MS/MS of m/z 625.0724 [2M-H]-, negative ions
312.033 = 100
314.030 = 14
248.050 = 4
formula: C11H12ClN5O2S
fragments: 312.033 C11H11ClN5O2S-
groups: sulfonamide; benzene ring; pyrrolidine; aryl chloride
name: 5-[1-(3-chlorobenzenesulfonyl)pyrrolidin-3-yl]-2H-1,2,3,4-tetrazole
smiles: O=S(=O)(c1cccc(Cl)c1)N1CCC(c2nn[nH]n2)C1
instrument: Bruker timsTOF Pro 2
collision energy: stepped 20/40/60 eV
ccs: 224.7
